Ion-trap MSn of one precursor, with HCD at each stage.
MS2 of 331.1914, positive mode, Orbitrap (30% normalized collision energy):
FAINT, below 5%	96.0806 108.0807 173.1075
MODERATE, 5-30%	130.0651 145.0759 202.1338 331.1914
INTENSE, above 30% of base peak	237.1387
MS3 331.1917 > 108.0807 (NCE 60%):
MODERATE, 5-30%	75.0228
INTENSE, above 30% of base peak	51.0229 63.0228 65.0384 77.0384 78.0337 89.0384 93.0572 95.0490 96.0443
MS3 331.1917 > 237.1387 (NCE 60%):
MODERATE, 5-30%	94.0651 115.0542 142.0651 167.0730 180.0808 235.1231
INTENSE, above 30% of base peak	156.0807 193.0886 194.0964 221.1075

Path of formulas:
C21H23N4+ -(C14H13N3)-> C7H10N+
C21H23N4+ -(C5H6N2)-> C16H17N2+
1. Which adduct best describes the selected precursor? [M+H]+
2. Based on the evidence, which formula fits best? C21H22N4
3. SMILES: c1cc(CN2CCC3CN(c4ccccn4)CC32)c2ccccc2n1
